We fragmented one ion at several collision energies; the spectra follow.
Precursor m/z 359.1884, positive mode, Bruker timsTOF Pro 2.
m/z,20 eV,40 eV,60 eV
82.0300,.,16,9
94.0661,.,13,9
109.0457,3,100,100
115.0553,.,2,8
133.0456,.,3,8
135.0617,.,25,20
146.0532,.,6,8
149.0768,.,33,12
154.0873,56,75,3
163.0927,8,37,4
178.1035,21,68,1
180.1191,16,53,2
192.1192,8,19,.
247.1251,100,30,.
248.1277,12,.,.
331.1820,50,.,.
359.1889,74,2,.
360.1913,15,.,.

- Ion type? [M+H]+
- Assigned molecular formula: C19H23FN4O2
- Output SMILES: C1(C)(Cn2cc(C(=O)N3CCC(Cc4ccc(F)cc4)C3)nn2)COC1
- What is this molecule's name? 4-{3-[(4-fluorophenyl)methyl]pyrrolidine-1-carbonyl}-1-[(3-methyloxetan-3-yl)methyl]-1H-1,2,3-triazole
